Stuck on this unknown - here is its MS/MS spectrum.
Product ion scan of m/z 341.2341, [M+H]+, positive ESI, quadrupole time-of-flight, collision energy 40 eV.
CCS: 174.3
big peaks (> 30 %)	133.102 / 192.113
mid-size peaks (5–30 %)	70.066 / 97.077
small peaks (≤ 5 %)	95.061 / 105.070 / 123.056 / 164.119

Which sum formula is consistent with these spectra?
C20H28N4O
Report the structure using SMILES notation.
Cc1cc(C)c(CNC(=O)N2CCCC2Cc2ccnn2C)c(C)c1
